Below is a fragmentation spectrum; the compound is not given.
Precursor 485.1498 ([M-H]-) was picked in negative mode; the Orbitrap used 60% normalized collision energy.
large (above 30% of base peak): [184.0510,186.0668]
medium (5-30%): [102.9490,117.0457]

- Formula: C26H23ClN6O2
- To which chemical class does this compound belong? Benzenoids > Benzene and substituted derivatives > Anilides
- Compound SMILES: O=C(Nc1ccc(C2=NCCN2)cc1)c1ccc(C(=O)Nc2ccc(C3=NCCN3)cc2)c(Cl)c1
- What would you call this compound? Wander
